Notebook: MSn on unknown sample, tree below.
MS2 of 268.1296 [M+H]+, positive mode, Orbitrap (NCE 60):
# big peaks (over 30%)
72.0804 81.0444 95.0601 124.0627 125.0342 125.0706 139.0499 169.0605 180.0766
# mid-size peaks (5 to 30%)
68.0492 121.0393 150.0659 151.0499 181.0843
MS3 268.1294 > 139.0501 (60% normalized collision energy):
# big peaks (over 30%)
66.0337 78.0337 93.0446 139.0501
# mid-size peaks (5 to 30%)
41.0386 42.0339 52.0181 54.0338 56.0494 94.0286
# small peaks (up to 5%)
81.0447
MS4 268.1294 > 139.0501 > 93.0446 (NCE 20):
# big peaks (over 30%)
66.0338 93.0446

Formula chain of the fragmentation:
C12H18N3O4+ -(C6H11NO2)-> C6H7N2O2+ -(CH2O2)-> C5H5N2+
1. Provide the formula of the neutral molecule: C12H17N3O4
2. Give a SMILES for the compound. CCCN(CC(=O)O)C(=O)c1cnc2n1CCOC2
